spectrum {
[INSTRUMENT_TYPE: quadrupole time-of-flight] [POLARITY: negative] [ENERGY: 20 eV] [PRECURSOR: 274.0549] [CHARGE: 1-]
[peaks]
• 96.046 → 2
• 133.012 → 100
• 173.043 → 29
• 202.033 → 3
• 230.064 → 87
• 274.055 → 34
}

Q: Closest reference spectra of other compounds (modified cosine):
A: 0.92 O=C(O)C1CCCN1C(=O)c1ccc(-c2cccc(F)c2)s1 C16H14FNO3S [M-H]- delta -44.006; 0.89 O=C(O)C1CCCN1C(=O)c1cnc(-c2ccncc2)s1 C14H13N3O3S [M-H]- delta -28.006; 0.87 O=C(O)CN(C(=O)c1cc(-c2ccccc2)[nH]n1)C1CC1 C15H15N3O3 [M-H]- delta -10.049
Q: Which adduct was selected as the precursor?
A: [M-H]-
Q: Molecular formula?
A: C14H13NO3S
Q: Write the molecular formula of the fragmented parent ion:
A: C14H12NO3S-
Q: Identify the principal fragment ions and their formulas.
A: 230.064 C13H12NOS-; 133.012 C8H5S-
Q: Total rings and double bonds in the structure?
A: 9
Q: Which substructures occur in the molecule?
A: carboxylic acid; amide; benzene ring; pyrrolidine; thiophene
Q: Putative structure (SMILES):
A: O=C(O)C1CCCN1C(=O)c1cc2ccccc2s1
